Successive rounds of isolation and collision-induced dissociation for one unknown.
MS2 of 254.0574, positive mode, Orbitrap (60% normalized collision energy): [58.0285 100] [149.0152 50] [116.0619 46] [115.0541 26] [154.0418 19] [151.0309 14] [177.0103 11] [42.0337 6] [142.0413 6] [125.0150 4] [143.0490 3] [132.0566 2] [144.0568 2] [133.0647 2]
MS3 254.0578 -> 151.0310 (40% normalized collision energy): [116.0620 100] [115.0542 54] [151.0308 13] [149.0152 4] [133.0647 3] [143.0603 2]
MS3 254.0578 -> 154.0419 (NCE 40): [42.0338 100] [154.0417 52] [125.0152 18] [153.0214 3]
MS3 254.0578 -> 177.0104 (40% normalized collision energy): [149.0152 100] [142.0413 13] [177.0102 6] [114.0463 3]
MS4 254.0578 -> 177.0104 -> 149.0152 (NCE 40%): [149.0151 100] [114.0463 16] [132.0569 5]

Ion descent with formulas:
C12H13ClNO3+ -(C3H5NO3)-> C9H8Cl+
C12H13ClNO3+ -(C4H4O3)-> C8H9ClN+
C12H13ClNO3+ -(C2H7NO2)-> C10H6ClO+ -(CO)-> C9H6Cl+
How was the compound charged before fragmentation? [M+H]+
Give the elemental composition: C12H12ClNO3
Annotation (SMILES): CN1C(=O)CC(C(=O)O)C1c1cccc(Cl)c1
